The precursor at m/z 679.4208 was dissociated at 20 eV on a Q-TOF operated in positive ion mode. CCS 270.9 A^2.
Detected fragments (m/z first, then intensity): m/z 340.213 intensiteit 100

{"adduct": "[2M+H]+", "formula": "C19H25N5O"}
